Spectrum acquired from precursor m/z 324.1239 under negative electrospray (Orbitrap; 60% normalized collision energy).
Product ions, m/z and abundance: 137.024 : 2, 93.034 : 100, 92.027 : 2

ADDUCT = [M-H]-
FORMULA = C19H19NO4
SMILES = O=C(O)c1ccc(OCCNC(=O)C2CCc3ccccc32)cc1
